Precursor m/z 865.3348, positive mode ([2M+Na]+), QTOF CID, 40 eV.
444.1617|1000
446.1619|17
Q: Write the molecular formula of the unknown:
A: C20H22F3N5O2
